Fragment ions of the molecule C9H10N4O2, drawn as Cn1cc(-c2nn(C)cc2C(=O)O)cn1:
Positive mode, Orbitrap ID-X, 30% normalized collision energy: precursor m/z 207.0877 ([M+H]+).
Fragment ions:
207.087 : 11 C9H11N4O2+; 189.077 : 100 C9H9N4O+;
162.066 : 5; 148.050 : 9
